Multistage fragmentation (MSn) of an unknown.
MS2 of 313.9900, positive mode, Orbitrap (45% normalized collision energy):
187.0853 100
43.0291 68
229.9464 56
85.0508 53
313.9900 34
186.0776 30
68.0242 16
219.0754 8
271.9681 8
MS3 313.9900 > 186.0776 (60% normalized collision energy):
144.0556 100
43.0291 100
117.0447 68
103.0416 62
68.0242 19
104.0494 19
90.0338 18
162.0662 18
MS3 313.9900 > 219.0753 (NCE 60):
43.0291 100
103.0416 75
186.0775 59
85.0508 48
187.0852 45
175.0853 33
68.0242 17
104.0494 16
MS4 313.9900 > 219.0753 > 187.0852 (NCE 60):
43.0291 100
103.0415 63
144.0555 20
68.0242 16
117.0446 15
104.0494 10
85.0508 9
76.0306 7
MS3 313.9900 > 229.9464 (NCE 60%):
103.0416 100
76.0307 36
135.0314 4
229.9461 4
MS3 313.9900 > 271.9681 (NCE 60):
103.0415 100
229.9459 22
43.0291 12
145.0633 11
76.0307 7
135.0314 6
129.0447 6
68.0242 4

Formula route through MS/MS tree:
C9H9IN5+ -(HI)-> C9H8N5+
C9H9IN5+ -(CH2N2)-> C8H7IN3+
{"adduct": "[M+H]+", "formula": "C9H8IN5", "smiles": "c1cc(-c2nc(N)nc(N)n2)ccc1I", "name": "6-(4-iodophenyl)-1,3,5-triazine-2,4-diamine"}
